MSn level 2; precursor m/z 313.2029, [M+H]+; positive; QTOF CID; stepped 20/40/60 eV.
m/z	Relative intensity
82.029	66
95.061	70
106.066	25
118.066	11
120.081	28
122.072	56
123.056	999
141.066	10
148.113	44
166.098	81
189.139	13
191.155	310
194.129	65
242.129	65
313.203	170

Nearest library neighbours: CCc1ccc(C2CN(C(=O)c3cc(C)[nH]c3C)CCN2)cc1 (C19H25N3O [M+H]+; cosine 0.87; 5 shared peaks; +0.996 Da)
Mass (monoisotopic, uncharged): 312.1950
What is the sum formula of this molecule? C18H24N4O
What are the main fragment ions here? 242.129 C14H16N3O+; 194.129 C10H16N3O+; 191.155 C12H19N2+; 166.098 C8H12N3O+; 123.056 C6H7N2O+; 122.072 C6H8N3+; 95.061 C5H7N2+; 82.029 C4H4NO+
Structure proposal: CCC1CN(c2ccccc2)CCN1C(=O)c1nc(C)[nH]c1C
Exam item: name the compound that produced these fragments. 1-(2,5-dimethyl-1H-imidazole-4-carbonyl)-2-ethyl-4-phenylpiperazine
